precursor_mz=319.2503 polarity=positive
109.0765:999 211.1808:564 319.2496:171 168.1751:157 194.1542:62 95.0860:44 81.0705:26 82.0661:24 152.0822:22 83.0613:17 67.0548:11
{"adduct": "[M+H]+", "formula": "C18H30N4O", "precursor_ion": "C18H31N4O+", "rdbe": "6", "groups": "urea; pyrazole", "smiles": "CC(NC(=O)N1CCCC2(CCCCC2)CC1)c1ccn(C)n1", "instrument": "Bruker timsTOF Pro 2", "collision_energy": "stepped 20/40/60 eV"}
